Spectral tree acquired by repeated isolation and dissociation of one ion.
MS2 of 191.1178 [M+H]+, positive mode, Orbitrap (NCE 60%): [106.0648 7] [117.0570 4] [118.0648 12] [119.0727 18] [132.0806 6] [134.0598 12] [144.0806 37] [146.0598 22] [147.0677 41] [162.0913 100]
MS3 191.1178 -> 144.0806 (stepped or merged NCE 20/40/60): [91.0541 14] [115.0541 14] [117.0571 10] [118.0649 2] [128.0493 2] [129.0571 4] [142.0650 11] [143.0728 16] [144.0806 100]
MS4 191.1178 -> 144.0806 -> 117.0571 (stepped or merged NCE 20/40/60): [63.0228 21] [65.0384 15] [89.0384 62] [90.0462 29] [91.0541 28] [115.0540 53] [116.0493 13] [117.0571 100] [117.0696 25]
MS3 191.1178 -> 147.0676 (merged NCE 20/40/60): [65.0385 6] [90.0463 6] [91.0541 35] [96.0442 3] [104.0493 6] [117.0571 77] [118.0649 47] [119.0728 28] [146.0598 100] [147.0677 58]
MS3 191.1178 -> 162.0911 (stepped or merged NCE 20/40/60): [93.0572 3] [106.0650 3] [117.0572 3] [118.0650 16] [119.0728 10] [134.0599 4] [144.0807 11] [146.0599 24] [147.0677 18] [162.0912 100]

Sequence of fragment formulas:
C11H15N2O+ -(CH5NO)-> C10H10N+ -(C2H3)-> C8H7N+
C11H15N2O+ -(C2H6N)-> C9H9NO+
C11H15N2O+ -(CH3N)-> C10H12NO+
1. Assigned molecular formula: C11H14N2O
2. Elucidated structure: c1cnc2c(c1)COC21CCNCC1
